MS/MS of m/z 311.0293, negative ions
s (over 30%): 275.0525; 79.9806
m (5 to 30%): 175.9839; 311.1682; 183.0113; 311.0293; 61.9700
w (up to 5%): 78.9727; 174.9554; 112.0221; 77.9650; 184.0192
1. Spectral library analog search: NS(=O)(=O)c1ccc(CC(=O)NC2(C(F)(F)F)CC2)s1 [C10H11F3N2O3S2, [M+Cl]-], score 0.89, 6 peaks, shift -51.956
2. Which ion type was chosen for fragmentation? [M+Cl]-
3. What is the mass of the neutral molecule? 276.0602
4. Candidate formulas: C9H18ClFO4S (+0.2 ppm), C10H16N2O3S2 (-1.2 ppm), C8H10F2N6OS (-2.1 ppm), C9H16Cl2F2N2O (-3.2 ppm); 25 CHNOPSFCl formulas within 5 ppm
5. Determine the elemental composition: C10H16N2O3S2
6. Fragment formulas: 275.0525 C10H15N2O3S2-, 175.9839 C5H6NO2S2-, 79.9806 H2NO2S-
7. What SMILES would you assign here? CCC(C)NC(=O)c1cc(S(N)(=O)=O)c(C)s1
8. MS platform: Orbitrap ID-X
9. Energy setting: merged NCE 15/20/60
